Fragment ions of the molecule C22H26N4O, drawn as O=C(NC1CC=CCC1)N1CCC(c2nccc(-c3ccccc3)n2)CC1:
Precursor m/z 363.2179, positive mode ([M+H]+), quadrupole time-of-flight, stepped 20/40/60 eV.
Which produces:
m/z;Height;annotation
103.055;5;
183.093;3;C12H11N2+
193.077;3;C13H9N2+
194.085;17;C13H10N2+
195.092;19;C13H11N2+
197.108;5;C13H13N2+
207.092;17;C14H11N2+
208.100;21;C14H12N2+
221.108;6;C15H13N2+
223.124;74;C15H15N2+
238.134;8;C15H16N3+
240.150;38;C15H18N3+
266.130;100;C16H16N3O+
363.219;26;C22H27N4O+
Collision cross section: 192.1
